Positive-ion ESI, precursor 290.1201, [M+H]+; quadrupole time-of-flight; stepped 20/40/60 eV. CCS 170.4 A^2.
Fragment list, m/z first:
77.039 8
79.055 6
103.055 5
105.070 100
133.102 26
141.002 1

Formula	C16H19NO2S
Smiles	Cc1ccccc1CC(C)NS(=O)(=O)c1ccccc1
